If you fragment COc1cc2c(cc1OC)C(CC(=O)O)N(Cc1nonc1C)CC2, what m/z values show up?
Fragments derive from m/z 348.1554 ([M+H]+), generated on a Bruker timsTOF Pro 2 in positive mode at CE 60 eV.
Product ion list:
{"mz": [69.045,115.055,121.065,131.050,145.066,149.060,170.084,174.067,175.069,176.071,187.086,190.087,191.094,215.082,231.113], "intensity": [9,8,14,10,13,13,8,9,10,100,17,25,25,23,36], "label": ["C3H5N2+","C9H7+","C8H9O+","C9H7O+","C10H9O+","C9H9O2+","","C9H8N3O+","","C10H10NO2+","","C11H12NO2+","","",""]}
